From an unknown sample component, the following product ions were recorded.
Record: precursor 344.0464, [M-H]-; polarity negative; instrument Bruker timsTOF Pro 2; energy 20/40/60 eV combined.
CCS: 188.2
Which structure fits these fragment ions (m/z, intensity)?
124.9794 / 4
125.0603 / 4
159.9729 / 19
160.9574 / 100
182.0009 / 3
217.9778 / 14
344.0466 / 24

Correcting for [M-H]-, the parent compound comes out at 344.0464 + 1.0073 = 345.0537 Da.
Searched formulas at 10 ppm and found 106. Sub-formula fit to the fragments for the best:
C15H17Cl2NO4 +0.6 ppm, 100%
C14H17ClNO5P +1.1 ppm, 100%
C9H14F3N5O2S2 -1.2 ppm, 100%
Tie-break: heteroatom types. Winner C15H17Cl2NO4 (+0.6 ppm, RDBE 7); runner-up C14H17ClNO5P needs more element kinds.
Top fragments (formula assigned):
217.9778 C8H6Cl2NO2-, loss of C7H10O2
182.0009 C8H5ClNO2-, loss of C7H11ClO2
160.9574 C6H3Cl2O-, loss of C9H13NO3
125.0603 C7H9O2-, loss of C8H7Cl2NO2
124.9794 C6H2ClO-, loss of C9H14ClNO3
Cleaved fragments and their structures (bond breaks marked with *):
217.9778 *NC(=O)COc1cc(Cl)ccc1Cl
160.9574 *Oc1cc(Cl)ccc1Cl
125.0603 *C1CCC(C(=O)O)CC1
Conclusion: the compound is O=C(COc1cc(Cl)ccc1Cl)NC1CCC(C(=O)O)CC1, formula C15H17Cl2NO4.
